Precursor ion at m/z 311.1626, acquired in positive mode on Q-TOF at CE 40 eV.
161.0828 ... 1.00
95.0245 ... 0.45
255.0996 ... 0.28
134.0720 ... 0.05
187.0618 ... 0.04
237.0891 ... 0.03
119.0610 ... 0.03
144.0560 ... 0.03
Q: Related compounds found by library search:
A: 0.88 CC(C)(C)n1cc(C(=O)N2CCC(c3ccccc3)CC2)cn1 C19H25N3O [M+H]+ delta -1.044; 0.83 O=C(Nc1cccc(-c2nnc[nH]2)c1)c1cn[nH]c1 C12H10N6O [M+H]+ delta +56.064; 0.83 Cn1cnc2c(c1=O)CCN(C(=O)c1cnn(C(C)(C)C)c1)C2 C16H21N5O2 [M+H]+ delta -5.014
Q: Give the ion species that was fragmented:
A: [M+H]+
Q: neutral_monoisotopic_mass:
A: 310.1542
Q: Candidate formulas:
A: C15H31ClS2 (-0.8 ppm), C18H21F3O (+2.8 ppm), C16H18N6O (+3.6 ppm), C21H20F2 (+6.5 ppm); 31 CHNOPSFCl formulas within 10 ppm
Q: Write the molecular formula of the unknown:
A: C16H18N6O
Q: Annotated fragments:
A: 255.0996 C12H11N6O+; 161.0828 C8H9N4+; 95.0245 C4H3N2O+
Q: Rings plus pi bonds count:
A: 11
Q: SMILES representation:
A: CC(C)(C)n1cc(C(=O)Nc2cccc(-c3nnc[nH]3)c2)cn1
